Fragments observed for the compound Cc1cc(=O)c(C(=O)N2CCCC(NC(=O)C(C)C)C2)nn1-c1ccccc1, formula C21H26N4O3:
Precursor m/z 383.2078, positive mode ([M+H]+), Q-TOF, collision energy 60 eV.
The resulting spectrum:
- large (over 30%): 185.0716
- medium (5 to 30%): 84.0812; 116.0501; 130.0663; 142.0532; 212.0826; 213.0667
- small (up to 5%): 89.0389; 156.0691; 157.0770; 230.0926
CCS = 186.7
